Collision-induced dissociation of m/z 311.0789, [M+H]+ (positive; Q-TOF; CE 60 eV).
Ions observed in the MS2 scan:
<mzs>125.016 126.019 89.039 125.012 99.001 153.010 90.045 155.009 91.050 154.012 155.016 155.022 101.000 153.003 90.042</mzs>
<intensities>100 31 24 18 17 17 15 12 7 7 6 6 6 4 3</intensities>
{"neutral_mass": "310.0720", "precursor_ion": "C14H16ClN2O4+", "fragments": "153.010 C8H6ClO+; 125.016 C7H6Cl+; 90.045 C7H6+; 89.039 C7H5+", "diagnostic_ions": "125.016 = chlorobenzyl", "formula": "C14H15ClN2O4", "rdbe": "8", "groups": "carboxylic acid; amide; benzene ring; piperazine; aryl chloride", "name": "2-[4-(2-chloro-3-methylbenzoyl)piperazin-1-yl]-2-oxoacetic acid", "smiles": "C1CN(C(=O)C(=O)O)CCN1C(=O)c1cccc(C)c1Cl"}
